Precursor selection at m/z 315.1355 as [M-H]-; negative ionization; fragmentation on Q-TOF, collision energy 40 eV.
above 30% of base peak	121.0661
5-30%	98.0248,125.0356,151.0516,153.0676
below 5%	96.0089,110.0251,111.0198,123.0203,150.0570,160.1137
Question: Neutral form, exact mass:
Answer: 316.1423
Question: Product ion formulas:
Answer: 153.0676 C7H9N2O2-, 151.0516 C7H7N2O2-, 121.0661 C8H9O-
Question: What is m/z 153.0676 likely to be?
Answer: C7H9N2O2-
Question: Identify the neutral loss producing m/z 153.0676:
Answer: C10H10O2
Question: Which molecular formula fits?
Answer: C17H20N2O4
Question: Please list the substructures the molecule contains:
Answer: amide, imide, benzene ring
Question: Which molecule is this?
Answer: N-cyclopropyl-2-(2,5-dimethylphenoxy)-N-(2,5-dioxopyrrolidin-3-yl)acetamide
Question: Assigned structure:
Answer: Cc1ccc(C)c(OCC(=O)N(C2CC2)C2CC(=O)NC2=O)c1
